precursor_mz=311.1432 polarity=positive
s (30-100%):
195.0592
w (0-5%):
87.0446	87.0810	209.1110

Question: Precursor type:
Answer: [M+H]+
Question: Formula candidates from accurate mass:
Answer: C13H16F2N6O (+1.8 ppm), C15H22N2O3S (+2.6 ppm), C12H21ClF2N4O (-4.1 ppm), C13H19FN6S (-5.4 ppm), C16H15FN6 (+5.5 ppm); 36 CHNOPSFCl formulas within 10 ppm
Question: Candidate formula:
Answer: C15H22N2O3S
Question: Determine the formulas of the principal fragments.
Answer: 209.1110 C11H17N2S+, 195.0592 C9H11N2OS+
Question: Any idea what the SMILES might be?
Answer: CCOC(=O)C(C)(C)C(=O)Nc1nc2c(s1)CCCCC2
Question: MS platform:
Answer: Bruker timsTOF Pro 2
Question: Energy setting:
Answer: 40 eV
